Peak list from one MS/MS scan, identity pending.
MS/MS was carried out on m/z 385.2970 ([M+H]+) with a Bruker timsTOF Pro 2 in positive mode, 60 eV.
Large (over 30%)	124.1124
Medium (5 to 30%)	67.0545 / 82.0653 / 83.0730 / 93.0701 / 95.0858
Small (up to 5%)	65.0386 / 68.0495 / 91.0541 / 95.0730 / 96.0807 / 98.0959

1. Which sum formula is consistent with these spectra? C23H36N4O
2. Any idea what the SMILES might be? Cc1ccccc1CNC(=O)C(C)N1CCN(C2CC3CCC(C2)N3C)CC1
3. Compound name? 2-(4-{8-methyl-8-azabicyclo[3.2.1]octan-3-yl}piperazin-1-yl)-N-[(2-methylphenyl)methyl]propanamide
